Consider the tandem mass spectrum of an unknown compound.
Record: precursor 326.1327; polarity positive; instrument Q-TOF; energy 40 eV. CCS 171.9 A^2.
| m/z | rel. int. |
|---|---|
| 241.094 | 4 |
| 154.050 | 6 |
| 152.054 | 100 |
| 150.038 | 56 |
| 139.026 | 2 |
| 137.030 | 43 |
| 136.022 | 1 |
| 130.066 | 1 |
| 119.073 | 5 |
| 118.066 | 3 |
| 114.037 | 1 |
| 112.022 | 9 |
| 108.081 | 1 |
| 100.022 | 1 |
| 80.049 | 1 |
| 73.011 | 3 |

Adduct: [M+H]+
Identify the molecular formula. C18H19N3OS
In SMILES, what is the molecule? Cc1cnc(C(NC(=O)CCc2ccc(C#N)cc2)C2CC2)s1
